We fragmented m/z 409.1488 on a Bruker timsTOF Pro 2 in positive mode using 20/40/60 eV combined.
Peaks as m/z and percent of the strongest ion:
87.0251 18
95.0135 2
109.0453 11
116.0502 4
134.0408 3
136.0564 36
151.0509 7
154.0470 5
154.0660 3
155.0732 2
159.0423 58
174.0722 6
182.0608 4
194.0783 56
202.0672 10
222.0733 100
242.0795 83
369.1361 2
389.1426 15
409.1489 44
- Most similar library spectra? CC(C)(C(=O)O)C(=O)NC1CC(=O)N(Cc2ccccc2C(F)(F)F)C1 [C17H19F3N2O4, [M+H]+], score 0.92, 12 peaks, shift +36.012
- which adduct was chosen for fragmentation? [M+H]+
- What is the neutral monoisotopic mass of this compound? 408.1409
- Formulas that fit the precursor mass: C19H19F3N4O3 (+1.5 ppm), C19H22ClF5N2 (+5.8 ppm), C15H26Cl2N6O3 (-6.9 ppm), C14H17F5N8O (-7.4 ppm), C19H25FN4OS2 (-9.5 ppm); 171 CHNOPSFCl formulas within 10 ppm
- Formula: C19H19F3N4O3
- Assigned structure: CCn1nc(C(=O)NC2CC(=O)N(Cc3ccccc3C(F)(F)F)C2)ccc1=O
